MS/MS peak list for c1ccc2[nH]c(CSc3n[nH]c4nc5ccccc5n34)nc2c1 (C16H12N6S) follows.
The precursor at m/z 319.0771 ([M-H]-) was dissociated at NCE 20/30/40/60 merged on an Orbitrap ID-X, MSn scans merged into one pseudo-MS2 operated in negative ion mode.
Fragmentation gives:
189.0237:27 188.0160:59 57.9755:100
